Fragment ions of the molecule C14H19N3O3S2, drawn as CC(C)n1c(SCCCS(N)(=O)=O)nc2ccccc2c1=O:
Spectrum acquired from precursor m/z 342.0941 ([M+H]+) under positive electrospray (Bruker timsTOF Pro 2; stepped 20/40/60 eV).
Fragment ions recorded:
300.0478	100	C11H14N3O3S2+
122.0274	51	C3H8NO2S+
342.0946	31	C14H20N3O3S2+
162.0013	18	C8H4NOS+
179.0277	13	C8H7N2OS+
219.0590	6	C11H11N2OS+
79.9807	5	H2NO2S+
134.0064	5
283.0211	4	C11H11N2O3S2+
203.0278	3	C10H7N2OS+
145.0402	2	C8H5N2O+
132.0448	2
